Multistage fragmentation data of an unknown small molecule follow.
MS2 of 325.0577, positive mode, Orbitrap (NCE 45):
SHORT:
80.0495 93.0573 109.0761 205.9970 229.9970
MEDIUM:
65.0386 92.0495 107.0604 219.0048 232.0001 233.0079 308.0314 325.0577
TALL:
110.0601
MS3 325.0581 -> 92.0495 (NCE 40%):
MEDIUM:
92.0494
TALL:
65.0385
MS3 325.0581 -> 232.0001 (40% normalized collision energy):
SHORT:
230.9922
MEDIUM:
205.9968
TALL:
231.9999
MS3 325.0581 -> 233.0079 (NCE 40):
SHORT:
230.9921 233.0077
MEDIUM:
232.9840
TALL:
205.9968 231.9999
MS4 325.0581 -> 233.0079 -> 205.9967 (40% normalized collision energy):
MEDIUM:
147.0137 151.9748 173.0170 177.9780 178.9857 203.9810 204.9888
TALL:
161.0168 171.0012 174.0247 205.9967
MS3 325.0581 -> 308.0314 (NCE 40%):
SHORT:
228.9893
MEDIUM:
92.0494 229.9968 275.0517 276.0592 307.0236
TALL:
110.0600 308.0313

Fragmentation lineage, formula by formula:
C16H13N4S2+ -(C10H7N3S2)-> C6H6N+
C16H13N4S2+ -(C6H7N)-> C10H6N3S2+
C16H13N4S2+ -(C6H6N)-> C10H7N3S2+ -(CHN)-> C9H6N2S2+
C16H13N4S2+ -(H3N)-> C16H10N3S2+
Q: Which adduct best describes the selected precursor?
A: [M+H]+
Q: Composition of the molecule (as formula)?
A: C16H12N4S2
Q: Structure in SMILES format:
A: c1ccc(CNc2ncnc3scc(-c4cccs4)c23)nc1
